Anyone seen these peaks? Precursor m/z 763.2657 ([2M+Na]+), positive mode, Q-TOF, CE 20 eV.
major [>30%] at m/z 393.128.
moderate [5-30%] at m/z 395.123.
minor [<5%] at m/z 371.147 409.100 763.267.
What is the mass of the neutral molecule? 370.1385. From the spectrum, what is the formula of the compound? C17H26N2O3S2. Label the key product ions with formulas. 393.128 C17H26N2NaO3S2+.
